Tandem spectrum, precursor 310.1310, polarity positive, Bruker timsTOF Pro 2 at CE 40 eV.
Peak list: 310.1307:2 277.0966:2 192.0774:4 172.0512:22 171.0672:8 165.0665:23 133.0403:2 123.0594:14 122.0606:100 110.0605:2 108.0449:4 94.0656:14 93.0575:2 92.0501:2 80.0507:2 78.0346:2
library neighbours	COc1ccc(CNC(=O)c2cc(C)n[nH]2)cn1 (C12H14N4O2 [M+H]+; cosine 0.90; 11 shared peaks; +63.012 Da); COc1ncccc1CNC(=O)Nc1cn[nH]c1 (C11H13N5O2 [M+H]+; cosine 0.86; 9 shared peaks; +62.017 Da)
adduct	[M+H]+
formula	C16H15N5O2
fragments	172.0512 C9H6N3O+, 171.0672 C9H7N4+, 165.0665 C8H9N2O2+, 122.0606 C7H8NO+, 108.0449 C6H6NO+, 94.0656 C6H8N+
groups	amide, methoxy, benzene ring, pyridine
smiles	COc1ccc(CNC(=O)c2cnn(-c3ccccc3)n2)cn1
name	N-[(6-methoxypyridin-3-yl)methyl]-2-phenyl-2H-1,2,3-triazole-4-carboxamide
